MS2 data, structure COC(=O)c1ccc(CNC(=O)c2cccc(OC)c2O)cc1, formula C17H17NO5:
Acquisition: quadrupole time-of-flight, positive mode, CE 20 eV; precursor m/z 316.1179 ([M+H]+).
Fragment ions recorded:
+++, above 30% of base peak: 316.119 [C17H18NO5+] 151.040 [C8H7O3+] 149.060 [C9H9O2+]. ++, 5-30%: 284.092 [C16H14NO4+]. +, below 5%: 121.065 [C8H9O+].
CCS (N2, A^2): 178.5
